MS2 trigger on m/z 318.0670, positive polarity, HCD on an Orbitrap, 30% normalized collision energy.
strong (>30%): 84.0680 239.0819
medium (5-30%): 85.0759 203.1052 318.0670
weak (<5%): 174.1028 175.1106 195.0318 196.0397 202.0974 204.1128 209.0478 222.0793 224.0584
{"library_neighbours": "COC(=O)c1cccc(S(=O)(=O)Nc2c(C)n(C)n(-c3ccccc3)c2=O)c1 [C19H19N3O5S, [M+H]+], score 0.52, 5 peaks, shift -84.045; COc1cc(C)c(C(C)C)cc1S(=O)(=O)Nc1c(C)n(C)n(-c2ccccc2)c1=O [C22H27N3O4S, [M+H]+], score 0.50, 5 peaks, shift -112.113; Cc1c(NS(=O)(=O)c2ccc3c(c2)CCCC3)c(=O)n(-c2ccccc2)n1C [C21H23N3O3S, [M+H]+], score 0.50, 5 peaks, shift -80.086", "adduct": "[M+H]+", "candidate_formulas": "C12H16ClN3O3S (-1.2 ppm), C21H7N3O (+2.6 ppm), C20H12ClNO (-3.2 ppm), C15H9F2N3O3 (-4.6 ppm); 35 CHNOPSFCl formulas within 5 ppm", "formula": "C12H16ClN3O3S", "class": "Benzene and substituted derivatives / Sulfanilides", "groups": "aniline nitrogen, sulfonamide, benzene ring, aryl chloride", "smiles": "Cc1c(OCC2=NCCN2)ccc(Cl)c1NS(C)(=O)=O", "name": "Dabuzalgron"}
